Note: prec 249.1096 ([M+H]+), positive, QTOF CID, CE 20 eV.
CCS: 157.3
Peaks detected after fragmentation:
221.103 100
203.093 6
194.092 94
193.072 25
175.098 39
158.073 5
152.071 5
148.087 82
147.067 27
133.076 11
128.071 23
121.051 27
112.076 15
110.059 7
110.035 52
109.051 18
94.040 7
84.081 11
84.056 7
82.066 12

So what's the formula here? C10H12N6O2
Structure, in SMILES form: O=C(O)C1CCN(c2cncc3nnnn23)CC1
Structure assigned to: 1-{[1,2,3,4]tetrazolo[1,5-a]pyrazin-5-yl}piperidine-4-carboxylic acid
